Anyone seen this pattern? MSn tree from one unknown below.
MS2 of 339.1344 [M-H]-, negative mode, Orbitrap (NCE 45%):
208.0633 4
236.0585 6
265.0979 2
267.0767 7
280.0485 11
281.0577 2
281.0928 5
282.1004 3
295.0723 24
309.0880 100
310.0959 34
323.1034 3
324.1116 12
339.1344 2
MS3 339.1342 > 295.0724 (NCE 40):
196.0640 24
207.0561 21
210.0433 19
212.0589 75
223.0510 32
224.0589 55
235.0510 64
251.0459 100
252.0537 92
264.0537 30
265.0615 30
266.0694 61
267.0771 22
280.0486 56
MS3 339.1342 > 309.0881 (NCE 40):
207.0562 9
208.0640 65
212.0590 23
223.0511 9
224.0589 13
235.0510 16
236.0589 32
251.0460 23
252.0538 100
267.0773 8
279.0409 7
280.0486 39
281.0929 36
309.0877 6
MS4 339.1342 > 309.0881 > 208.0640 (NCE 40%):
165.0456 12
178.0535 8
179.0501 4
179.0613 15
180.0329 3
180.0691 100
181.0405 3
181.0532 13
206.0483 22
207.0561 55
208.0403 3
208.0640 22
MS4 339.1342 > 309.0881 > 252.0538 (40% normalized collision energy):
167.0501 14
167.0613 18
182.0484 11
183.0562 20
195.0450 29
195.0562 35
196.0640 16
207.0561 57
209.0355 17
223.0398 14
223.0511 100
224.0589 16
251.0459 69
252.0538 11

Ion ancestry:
C19H19N2O4- -(C3H8)-> C16H11N2O4-
C19H19N2O4- -(C2H6)-> C17H13N2O4-
From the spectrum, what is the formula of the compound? C19H20N2O4. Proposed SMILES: CCOc1ccc(-c2[nH]ncc2-c2ccc(OC)c(OC)c2)c(O)c1.
